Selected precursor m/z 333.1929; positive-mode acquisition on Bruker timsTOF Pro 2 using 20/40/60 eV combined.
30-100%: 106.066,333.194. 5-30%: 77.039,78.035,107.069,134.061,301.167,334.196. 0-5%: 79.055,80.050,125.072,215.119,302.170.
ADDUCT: [M+H]+
PRECURSOR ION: C17H25N4O3+
FRAGMENTS: 301.167 C16H21N4O2+; 134.061 C8H8NO+; 106.066 C7H8N+
NEUTRAL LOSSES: CH4O (methanol) to 301.167
FORMULA: C17H24N4O3
RDBE: 8
SMILES: C12CN(C(=O)c3ncccc3CC)CCC1N(CCOC)C(=O)N2
